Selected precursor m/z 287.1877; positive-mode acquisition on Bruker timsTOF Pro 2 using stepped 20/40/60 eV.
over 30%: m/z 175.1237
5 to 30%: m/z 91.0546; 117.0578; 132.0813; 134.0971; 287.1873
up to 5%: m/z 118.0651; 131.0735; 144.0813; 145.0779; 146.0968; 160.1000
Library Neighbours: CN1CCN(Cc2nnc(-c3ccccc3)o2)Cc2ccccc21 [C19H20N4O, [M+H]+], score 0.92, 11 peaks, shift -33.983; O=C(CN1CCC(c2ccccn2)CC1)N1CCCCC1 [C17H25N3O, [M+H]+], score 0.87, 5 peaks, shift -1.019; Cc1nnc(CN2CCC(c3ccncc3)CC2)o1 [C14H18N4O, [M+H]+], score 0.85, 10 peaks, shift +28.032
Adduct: [M+H]+
Candidate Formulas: C14H27N2O2P (-2.1 ppm), C15H27ClN2O (-2.7 ppm), C16H22N4O (+3.7 ppm), C10H24F2N4O3 (-4.3 ppm), C9H19FN10 (+9.1 ppm); 11 CHNOPSFCl formulas within 10 ppm
Formula: C16H22N4O
Fragments: 175.1237 C11H15N2+; 146.0968 C10H12N+; 144.0813 C10H10N+; 134.0971 C9H12N+; 132.0813 C9H10N+; 118.0651 C8H8N+; 117.0578 C8H7N+; 91.0546 C7H7+
Smiles: CC(C)c1nnc(CN2CCN(C)c3ccccc3C2)o1
